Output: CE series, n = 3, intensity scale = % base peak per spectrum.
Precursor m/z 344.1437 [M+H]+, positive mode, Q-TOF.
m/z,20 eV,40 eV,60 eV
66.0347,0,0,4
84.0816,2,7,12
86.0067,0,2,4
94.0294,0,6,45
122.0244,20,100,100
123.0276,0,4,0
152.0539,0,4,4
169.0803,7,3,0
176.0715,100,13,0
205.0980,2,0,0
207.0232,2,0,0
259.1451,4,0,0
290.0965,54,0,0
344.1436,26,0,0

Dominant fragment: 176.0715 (C10H10NO2+) at low energy, 122.0244 (C6H4NO2+) at high energy.
Fragments: 290.0965 C14H16N3O2S+, 176.0715 C10H10NO2+, 122.0244 C6H4NO2+, 94.0294 C5H4NO+, 84.0816 C5H10N+
Formula: C18H21N3O2S
Smiles: O=C(c1ccc(OCC2CC2)nc1)N1CCCCC1c1nccs1
